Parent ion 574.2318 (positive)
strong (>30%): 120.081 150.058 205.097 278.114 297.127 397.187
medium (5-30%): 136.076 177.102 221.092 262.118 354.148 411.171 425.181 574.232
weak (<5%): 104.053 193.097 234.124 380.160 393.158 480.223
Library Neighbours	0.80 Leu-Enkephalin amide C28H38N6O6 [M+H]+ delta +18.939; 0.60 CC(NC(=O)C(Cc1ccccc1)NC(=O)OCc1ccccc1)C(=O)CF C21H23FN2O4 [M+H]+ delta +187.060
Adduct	[M+H]+
Candidate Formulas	C20H37F6N5O3S2 (+0.6 ppm), C30H37ClF5NS (-1.8 ppm), C38H36ClNS (-2.1 ppm), C27H35N5O7S (-2.1 ppm), C24H36ClF4N3O6 (+2.9 ppm); 252 CHNOPSFCl formulas within 5 ppm
Formula	C27H35N5O7S
Fragments	397.187 C21H25N4O4+, 297.127 C14H21N2O3S+, 278.114 C13H16N3O4+, 150.058 C5H12NO2S+, 120.081 C8H10N+
Diagnostic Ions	136.076 = tyrosine immonium; 120.081 = phenylalanine immonium
Class	Organic acids and derivatives > Carboxylic acids and derivatives > Amino acids, peptides, and analogues
Name	MET-enkephalin
Smiles	CSCCC(NC(=O)C(Cc1ccccc1)NC(=O)CNC(=O)CNC(=O)C(N)Cc1ccc(O)cc1)C(=O)O
Reported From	Mytilus edulis
Instrument	Orbitrap ID-X
Collision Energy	NCE 20
